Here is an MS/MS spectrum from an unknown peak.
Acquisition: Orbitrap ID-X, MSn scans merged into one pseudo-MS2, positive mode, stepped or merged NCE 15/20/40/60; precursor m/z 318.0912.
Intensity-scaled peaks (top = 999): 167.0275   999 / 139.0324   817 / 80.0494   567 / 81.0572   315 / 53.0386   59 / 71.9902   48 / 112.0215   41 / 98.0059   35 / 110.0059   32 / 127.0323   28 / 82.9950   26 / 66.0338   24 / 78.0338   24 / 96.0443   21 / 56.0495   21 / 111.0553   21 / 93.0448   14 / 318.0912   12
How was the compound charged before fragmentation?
[M+H]+
So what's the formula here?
C15H15N3O3S
SMILES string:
c1cccc(C(=O)OC)c1NC(=O)CSc1nccc(C)n1
